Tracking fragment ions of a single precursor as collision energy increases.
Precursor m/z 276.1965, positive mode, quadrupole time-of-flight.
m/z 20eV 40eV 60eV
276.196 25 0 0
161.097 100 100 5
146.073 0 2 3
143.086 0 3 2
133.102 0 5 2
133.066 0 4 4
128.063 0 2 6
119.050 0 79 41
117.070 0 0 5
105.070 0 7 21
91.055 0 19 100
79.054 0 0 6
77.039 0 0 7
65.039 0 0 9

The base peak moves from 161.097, C11H13O+, at the lowest energy to 91.055, C7H7+, at the highest.
ADDUCT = [M+H]+
FORMULA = C17H25NO2
SMILES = CC1(C)Cc2cccc(CNCC3(CCO)CC3)c2O1
